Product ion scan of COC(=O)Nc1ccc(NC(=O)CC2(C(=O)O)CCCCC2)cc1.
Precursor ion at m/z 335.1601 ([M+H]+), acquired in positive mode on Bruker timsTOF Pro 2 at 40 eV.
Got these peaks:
165.066 999
121.077 108
107.061 93
133.041 92
167.082 91
135.056 89
247.145 84
97.102 78
81.071 75
193.061 59
289.156 56
95.086 43
215.119 37
161.036 36
257.129 32
209.093 25
177.067 24
94.066 22
122.061 21
